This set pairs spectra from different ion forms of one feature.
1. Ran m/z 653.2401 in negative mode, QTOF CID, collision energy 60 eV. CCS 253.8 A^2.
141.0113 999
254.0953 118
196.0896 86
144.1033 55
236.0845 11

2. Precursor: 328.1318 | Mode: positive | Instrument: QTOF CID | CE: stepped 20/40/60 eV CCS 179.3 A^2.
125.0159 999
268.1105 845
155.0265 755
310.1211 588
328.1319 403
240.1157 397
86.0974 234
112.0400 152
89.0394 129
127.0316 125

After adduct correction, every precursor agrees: 327.1237 from 653.2401 as [2M-H]-, 327.1245 from 328.1318 as [M+H]+.
formula	C16H22ClNO4
fragments	from the [2M-H]- precursor, 254.0953 C13H17ClNO2-, 196.0896 C11H15ClN-, 144.1033 C7H14NO2-, 141.0113 C7H6ClO-
smiles	C(Oc1cccc(Cl)c1C)C(=O)N(CCC(=O)O)CC(C)C
